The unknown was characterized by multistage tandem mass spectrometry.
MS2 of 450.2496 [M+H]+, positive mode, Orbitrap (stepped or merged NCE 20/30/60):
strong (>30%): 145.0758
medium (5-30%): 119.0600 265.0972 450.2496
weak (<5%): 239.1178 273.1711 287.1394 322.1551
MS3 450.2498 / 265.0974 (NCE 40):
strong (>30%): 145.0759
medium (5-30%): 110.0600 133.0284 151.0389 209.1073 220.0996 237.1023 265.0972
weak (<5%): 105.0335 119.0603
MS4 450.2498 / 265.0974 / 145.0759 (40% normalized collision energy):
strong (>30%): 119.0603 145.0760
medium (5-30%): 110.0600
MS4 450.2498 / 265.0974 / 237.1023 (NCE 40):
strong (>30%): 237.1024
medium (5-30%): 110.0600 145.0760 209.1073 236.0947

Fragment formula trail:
C25H32N5O3+, minus C9H19N3O gives C16H13N2O2+, minus C7H4O2 gives C9H9N2+
C25H32N5O3+, minus C9H19N3O gives C16H13N2O2+, minus CO gives C15H13N2O+
1. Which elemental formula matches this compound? C25H31N5O3
2. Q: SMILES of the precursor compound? Cc1ccc2nc(COc3ccccc3C(=O)NCCCN3CCCC(C(N)=O)C3)cn2c1
